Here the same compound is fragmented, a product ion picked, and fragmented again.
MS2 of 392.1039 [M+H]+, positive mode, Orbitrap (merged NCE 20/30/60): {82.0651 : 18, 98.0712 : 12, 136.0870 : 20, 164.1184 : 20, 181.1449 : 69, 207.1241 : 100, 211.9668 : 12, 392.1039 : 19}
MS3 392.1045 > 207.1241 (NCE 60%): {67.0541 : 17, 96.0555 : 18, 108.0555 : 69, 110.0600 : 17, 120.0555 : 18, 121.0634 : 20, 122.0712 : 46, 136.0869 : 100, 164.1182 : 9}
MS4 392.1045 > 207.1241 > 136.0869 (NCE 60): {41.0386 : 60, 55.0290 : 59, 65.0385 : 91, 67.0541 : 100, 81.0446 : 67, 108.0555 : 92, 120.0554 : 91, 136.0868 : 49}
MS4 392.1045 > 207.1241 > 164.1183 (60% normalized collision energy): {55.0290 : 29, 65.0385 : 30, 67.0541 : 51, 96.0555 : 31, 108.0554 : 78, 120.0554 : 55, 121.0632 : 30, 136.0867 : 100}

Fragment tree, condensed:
C18H20Cl2N5O+ -(C8H5Cl2N)-> C10H15N4O+ -(C3H5NO)-> C7H10N3+
C18H20Cl2N5O+ -(C8H5Cl2N)-> C10H15N4O+ -(CHNO)-> C9H14N3+
Based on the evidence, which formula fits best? C18H19Cl2N5O
Compound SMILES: CCn1cnnc1C1CCN(C(=O)c2cc3c(Cl)c(Cl)ccc3[nH]2)CC1
